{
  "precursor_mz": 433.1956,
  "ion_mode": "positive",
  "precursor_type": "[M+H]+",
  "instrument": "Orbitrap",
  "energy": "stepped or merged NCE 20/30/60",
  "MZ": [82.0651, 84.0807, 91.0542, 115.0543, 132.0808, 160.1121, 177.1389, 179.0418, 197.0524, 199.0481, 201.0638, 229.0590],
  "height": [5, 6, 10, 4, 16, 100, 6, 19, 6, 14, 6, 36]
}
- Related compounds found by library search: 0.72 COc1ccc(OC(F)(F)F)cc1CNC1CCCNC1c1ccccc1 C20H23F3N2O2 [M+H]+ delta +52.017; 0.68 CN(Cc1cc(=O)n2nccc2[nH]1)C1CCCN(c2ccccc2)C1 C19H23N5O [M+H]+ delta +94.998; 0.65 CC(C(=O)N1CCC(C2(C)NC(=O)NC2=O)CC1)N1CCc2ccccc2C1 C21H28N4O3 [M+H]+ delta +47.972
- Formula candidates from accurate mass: C21H23F3N6O (-0.5 ppm), C17H29ClN6O5 (-1.1 ppm), C18H30ClFN6OS (+2.1 ppm), C22H28N2O7 (-3.1 ppm); 79 CHNOPSFCl formulas within 5 ppm
- State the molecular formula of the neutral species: C21H23F3N6O
- Can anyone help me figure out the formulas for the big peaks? 160.1121 C11H14N+, 132.0808 C9H10N+, 91.0542 C7H7+
- Any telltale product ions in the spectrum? 91.0542 = benzyl/tropylium, 84.0807 = tetrahydropyridinium (piperidine type)
- Inferred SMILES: COc1ccc(-n2nnnc2C(F)(F)F)cc1CNC1CCCNC1c1ccccc1
- Structure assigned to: Vofopitant
